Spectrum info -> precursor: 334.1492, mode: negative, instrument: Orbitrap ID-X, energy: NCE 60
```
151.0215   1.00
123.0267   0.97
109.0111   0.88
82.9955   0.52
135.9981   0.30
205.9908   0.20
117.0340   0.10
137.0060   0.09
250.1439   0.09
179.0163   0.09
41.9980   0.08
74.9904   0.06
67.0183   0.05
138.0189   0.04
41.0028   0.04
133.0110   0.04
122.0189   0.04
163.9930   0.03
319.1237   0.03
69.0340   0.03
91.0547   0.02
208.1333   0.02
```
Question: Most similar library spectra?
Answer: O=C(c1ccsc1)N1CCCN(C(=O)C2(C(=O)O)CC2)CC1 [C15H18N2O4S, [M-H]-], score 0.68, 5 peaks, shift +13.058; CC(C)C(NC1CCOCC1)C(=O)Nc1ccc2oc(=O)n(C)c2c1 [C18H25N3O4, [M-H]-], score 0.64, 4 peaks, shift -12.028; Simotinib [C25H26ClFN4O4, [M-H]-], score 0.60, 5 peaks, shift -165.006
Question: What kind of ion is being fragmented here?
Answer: [M-H]-
Question: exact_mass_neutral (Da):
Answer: 335.1555
Question: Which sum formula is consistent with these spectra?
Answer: C18H25NO3S
Question: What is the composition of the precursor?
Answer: C18H24NO3S-
Question: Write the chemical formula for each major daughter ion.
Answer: 151.0215 C8H7OS-; 135.9981 C7H4OS-; 123.0267 C7H7S-; 109.0111 C6H5S-; 82.9955 C4H3S-
Question: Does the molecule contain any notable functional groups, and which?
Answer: lactam, ketone, thiophene
Question: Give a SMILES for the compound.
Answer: CCCCC(CC)CN1C(=O)C(O)=C(C(C)=O)C1c1cccs1
